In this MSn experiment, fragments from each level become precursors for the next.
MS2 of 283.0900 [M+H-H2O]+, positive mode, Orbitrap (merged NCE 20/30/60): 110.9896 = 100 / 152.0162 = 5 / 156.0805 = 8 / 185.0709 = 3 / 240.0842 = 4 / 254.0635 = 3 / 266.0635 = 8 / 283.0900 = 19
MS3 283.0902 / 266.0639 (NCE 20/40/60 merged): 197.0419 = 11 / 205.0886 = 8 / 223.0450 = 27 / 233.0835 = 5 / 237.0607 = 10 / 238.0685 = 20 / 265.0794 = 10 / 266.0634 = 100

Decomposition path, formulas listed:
C16H15N2OS+, minus H3N gives C16H12NOS+
FORMULA	C16H16N2O2S
SMILES	Cn1ccc2cc(C(O)CNC(=O)c3ccsc3)ccc21
